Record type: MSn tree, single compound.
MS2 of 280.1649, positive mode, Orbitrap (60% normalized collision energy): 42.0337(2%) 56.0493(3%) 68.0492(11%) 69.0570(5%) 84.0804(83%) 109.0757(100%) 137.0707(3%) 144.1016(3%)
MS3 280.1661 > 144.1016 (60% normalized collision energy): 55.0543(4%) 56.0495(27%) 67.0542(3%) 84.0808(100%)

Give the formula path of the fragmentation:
C14H22N3O3+ -(C7H8N2O)-> C7H14NO2+
ADDUCT: [M+H]+
FORMULA: C14H21N3O3
SMILES: Cc1n[nH]c(C)c1CC(=O)N1CCCCC1CC(=O)O
